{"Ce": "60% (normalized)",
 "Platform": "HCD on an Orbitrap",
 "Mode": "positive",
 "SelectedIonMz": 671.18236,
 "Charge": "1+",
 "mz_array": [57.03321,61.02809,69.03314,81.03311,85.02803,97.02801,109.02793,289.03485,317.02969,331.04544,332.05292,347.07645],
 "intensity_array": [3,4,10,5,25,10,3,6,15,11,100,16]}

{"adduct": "[M+H]+", "neutral_mass": "670.1745", "formula": "C29H34O18", "fragments": "347.07645 C17H15O8+; 332.05292 C16H12O8+; 331.04544 C16H11O8+; 317.02969 C15H9O8+; 85.02803 C4H5O2+", "class": "Flavonoid glycosides", "np_class": "Shikimates and Phenylpropanoids > Flavonoids > Flavonols", "name": "Spinacetin 3-gentiobioside", "smiles": "COc1cc(-c2oc3cc(O)c(OC)c(O)c3c(=O)c2OC2OC(COC3OC(CO)C(O)C(O)C3O)C(O)C(O)C2O)ccc1O", "main_family": "Chenopodiaceae"}
